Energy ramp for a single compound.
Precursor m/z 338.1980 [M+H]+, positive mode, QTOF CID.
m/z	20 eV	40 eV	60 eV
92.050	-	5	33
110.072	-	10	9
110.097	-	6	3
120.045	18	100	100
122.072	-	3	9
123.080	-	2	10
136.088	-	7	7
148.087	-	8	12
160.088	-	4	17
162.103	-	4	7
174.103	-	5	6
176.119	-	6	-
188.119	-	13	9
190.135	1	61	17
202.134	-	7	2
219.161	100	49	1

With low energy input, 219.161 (C12H19N4+) is the prominent product ion; with high energy input, 120.045 (C7H6NO+) is.
- What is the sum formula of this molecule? C19H23N5O
- Molecular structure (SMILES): O=C(Cc1ccncc1)N1CC(c2nc(C3CC3)n[nH]2)C(C2CC2)C1
